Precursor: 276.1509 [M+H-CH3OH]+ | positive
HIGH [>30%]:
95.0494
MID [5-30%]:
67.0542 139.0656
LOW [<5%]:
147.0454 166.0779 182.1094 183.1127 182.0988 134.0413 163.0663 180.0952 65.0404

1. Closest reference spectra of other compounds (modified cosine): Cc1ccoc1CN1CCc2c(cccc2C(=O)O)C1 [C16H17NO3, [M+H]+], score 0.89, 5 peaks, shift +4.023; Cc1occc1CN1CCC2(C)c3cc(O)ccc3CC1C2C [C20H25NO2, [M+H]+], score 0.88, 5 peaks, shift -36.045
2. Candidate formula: C16H22FN3O2
3. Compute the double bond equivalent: 7
4. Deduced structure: C1CN(C(=O)C2(OC)CCCC2)CCN1c1ccc(F)cn1
5. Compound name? 1-(5-fluoropyridin-2-yl)-4-(1-methoxycyclopentanecarbonyl)piperazine
6. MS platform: Bruker timsTOF Pro 2
7. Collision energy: 40 eV
8. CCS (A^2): 159.1
